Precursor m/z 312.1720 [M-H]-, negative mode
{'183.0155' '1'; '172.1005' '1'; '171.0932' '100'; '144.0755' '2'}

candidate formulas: C10H25ClFN7O (-0.1 ppm), C9H25FN7O2P (+0.4 ppm), C18H23N3O2 (+0.8 ppm); 27 CHNOPSFCl formulas within 10 ppm
formula: C18H23N3O2
groups: amide, benzene ring, pyridine
smiles: CN(C)c1cc(C(=O)NC2(C)CCOCC2)c2ccccc2n1
instrument: Bruker timsTOF Pro 2
collision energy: 40 eV
ccs: 180.9
